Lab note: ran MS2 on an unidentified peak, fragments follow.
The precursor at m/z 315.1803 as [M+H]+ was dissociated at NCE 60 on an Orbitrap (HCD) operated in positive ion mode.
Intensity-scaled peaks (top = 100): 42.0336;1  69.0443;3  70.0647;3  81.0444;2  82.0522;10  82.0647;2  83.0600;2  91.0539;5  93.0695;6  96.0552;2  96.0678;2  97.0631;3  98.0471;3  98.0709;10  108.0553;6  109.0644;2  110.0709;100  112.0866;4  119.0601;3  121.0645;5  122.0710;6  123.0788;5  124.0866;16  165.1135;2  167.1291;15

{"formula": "C17H22N4O2", "smiles": "Cc1ccc(OCC(=O)N2CCN(c3nccn3C)CC2)cc1"}
